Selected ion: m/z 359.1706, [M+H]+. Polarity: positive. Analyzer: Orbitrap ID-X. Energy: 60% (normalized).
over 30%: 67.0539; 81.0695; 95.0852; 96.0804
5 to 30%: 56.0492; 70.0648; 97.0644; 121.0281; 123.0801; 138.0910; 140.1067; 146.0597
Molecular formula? C18H22N4O4. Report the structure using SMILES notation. C1(CCC(=O)O)CCCN(C(=O)CCn2nnc3ccccc3c2=O)C1.
